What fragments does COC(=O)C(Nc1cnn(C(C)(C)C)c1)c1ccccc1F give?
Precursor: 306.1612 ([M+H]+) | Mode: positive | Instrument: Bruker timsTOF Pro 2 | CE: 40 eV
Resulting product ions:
above 30% of base peak:
190.0780 [C10H9FN3+], 139.0557 [C8H8FO+], 83.0485
5-30%:
170.0717 [C10H8N3+], 163.0670, 139.1111, 136.0560 [C8H7FN+], 109.0454 [C7H6F+]
below 5%:
175.0675 [C10H8FN2+], 173.0516 [C10H6FN2+], 167.0508 [C9H8FO2+], 143.0619, 142.0653, 122.0399 [C7H5FN+], 94.0403, 91.0547 [C7H7+]
